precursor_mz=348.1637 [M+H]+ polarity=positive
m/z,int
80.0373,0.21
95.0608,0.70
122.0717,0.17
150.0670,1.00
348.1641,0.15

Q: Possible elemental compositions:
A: C17H19F2N5O (+1.9 ppm), C9H26FN7O2S2 (-2.6 ppm), C11H21F4N5O3 (-4.7 ppm), C11H22ClN9O2 (-6.0 ppm); 49 CHNOPSFCl formulas within 10 ppm
Q: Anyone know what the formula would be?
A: C17H19F2N5O
Q: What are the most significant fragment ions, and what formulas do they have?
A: 150.0670 C7H8N3O+, 95.0608 C5H7N2+, 80.0373 C4H4N2+
Q: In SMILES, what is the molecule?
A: CN(C)c1cnc(C(=O)N2CCN(c3cccc(F)c3F)CC2)cn1
Q: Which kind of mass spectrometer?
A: Bruker timsTOF Pro 2
Q: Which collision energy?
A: 20/40/60 eV combined
Q: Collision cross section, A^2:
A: 182.4
